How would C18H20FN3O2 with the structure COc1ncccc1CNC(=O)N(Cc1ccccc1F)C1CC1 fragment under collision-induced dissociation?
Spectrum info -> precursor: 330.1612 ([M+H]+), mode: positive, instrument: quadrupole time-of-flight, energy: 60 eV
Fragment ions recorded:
# HIGH (30-100%)
109.0452
# MID (5-30%)
92.0497 83.0295
# LOW (0-5%)
94.0653
Collision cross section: 173.2
